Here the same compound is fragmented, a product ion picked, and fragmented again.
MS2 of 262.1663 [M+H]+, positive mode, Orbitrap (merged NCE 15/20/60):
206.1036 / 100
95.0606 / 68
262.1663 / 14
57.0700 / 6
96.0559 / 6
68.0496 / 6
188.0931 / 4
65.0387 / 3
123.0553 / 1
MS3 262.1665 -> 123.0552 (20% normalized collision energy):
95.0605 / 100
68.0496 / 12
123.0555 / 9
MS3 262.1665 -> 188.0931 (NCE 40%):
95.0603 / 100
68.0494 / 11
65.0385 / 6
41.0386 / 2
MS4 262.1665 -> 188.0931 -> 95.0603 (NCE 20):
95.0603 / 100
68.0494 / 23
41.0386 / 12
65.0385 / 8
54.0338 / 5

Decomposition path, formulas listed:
C13H20N5O+ -(C7H13N3)-> C6H7N2O+
C13H20N5O+ -(C4H10O)-> C9H10N5+ -(C4H3N3)-> C5H7N2+
formula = C13H19N5O
name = N-(1-tert-butyl-1H-pyrazol-4-yl)-2-(4-methyl-1H-pyrazol-1-yl)acetamide
smiles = Cc1cnn(CC(=O)Nc2cnn(C(C)(C)C)c2)c1
